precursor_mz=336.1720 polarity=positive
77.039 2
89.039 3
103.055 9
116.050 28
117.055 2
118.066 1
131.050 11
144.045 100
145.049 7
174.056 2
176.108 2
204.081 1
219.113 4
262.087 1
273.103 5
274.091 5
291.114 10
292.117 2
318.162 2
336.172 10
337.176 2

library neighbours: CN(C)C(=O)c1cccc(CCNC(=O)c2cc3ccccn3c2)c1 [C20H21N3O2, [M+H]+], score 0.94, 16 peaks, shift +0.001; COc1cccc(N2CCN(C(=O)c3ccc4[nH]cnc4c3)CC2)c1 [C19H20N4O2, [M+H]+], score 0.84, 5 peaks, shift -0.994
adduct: [M+H]+
formula: C20H21N3O2
fragments: 144.045 C9H6NO+, 131.050 C9H7O+, 116.050 C8H6N+
smiles: CN(C)C(=O)c1cccc(CCNC(=O)c2ccc3cc[nH]c3c2)c1
instrument: Bruker timsTOF Pro 2
collision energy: stepped 20/40/60 eV
ccs: 176.7
